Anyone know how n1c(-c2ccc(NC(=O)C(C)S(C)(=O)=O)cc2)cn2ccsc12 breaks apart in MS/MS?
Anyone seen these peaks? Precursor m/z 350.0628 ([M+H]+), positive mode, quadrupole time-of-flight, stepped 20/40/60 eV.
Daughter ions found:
187.033/5
188.041/17
200.036/5
214.044/8
215.052/54
227.062/18
228.070/14
242.075/6
255.046/13
270.070/100
272.071/9
350.063/100
CCS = 188.2
